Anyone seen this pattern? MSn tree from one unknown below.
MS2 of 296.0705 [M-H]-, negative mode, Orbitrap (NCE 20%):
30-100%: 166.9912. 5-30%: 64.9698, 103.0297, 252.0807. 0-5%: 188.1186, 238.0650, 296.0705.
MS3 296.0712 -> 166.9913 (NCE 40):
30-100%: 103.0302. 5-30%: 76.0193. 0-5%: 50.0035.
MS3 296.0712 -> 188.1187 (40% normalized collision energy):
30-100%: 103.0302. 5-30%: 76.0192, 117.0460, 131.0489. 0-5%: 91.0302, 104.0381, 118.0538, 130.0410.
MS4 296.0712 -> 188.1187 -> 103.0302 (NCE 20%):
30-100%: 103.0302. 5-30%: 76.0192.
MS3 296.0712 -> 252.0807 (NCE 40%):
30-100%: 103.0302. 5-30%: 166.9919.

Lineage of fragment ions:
C12H14N3O4S- -(C6H11NO2)-> C6H3N2O2S-
C12H14N3O4S- -(CO2)-> C11H14N3O2S-
Formula: C12H15N3O4S
Smiles: N#Cc1cncc(S(=O)(=O)N(CC(=O)O)CC(C)C)c1
